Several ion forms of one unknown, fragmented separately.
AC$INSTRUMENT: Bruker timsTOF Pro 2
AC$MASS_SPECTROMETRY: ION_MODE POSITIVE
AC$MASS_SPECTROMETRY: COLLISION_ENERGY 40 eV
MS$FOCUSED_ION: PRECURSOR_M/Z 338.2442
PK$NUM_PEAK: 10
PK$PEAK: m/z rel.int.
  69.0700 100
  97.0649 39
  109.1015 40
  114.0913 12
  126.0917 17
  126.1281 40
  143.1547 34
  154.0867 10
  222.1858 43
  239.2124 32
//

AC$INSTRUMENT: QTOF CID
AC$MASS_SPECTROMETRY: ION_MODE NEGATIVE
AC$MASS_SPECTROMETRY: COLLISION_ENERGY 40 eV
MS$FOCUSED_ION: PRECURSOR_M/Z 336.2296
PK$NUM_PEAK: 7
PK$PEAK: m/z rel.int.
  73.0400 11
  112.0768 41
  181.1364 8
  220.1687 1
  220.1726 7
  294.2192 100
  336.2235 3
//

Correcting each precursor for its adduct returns 337.2369 from 338.2442 as [M+H]+; 337.2369 from 336.2296 as [M-H]-.
formula	C18H31N3O3
fragments	from the [M-H]- precursor, 294.2192 C16H28N3O2-, 220.1726 C14H22NO-, 181.1364 C10H17N2O-, 112.0768 C6H10NO-, 73.0400 C2H5N2O-
smiles	CC(=O)NCC(=O)NCC1CCC(CNC(=O)C2(C)CCC2)CC1
